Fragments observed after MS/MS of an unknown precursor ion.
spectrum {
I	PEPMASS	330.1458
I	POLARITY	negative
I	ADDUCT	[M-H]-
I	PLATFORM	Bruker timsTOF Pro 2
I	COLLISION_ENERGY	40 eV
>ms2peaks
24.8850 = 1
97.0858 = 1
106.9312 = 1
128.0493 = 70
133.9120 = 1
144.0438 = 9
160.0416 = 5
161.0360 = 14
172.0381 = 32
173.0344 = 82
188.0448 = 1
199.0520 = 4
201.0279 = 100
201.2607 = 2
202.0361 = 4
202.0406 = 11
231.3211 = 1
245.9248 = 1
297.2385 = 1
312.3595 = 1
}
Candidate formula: C17H21N3O4
Molecular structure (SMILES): CC(C)(O)C1CCCN1C(=O)Cn1c(=O)[nH]c(=O)c2ccccc21
